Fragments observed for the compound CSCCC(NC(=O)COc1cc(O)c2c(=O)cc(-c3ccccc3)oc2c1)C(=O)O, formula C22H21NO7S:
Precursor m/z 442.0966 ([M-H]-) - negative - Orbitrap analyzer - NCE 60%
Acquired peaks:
253.0494 <1000>[C15H9O4-] 209.0595 <79>[C14H9O2-] 63.0233 <66> 143.0493 <60> 107.0130 <44> 65.0026 <30>[C4HO-] 181.0647 <26> 145.0284 <24>[C9H5O2-] 185.0593 <23>
